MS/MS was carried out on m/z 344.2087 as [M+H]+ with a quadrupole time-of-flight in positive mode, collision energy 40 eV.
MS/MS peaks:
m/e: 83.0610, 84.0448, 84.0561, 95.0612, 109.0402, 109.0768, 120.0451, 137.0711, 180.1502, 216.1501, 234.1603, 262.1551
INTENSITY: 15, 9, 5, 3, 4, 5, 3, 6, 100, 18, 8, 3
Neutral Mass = 343.2008
Precursor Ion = C18H26N5O2+
Fragments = 234.1603 C13H20N3O+, 216.1501 C13H18N3+, 180.1502 C10H18N3+, 137.0711 C7H9N2O+, 83.0610 C4H7N2+
Formula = C18H25N5O2
Smiles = O=C(CCc1nc(C2CC2)no1)Nc1cc(CC2CCCCC2)n[nH]1
